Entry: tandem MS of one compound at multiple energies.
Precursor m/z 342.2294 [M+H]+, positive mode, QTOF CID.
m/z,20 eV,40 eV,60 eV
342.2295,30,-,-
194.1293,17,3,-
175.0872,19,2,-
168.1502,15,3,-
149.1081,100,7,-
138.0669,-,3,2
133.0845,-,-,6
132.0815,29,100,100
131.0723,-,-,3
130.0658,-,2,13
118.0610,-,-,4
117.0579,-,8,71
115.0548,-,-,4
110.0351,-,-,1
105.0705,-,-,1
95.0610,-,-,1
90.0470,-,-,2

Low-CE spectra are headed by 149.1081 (C9H13N2+); high-CE spectra are headed by 132.0815 (C9H10N+).
Major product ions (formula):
194.1293 C10H16N3O+, 175.0872 C10H11N2O+, 168.1502 C9H18N3+, 149.1081 C9H13N2+, 132.0815 C9H10N+, 130.0658 C9H8N+, 117.0579 C8H7N+
Which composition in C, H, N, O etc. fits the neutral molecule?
C19H27N5O
Canonical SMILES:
c1(NC(=O)NC2CCCc3cccnc32)cnn(CC(C)C)c1CC
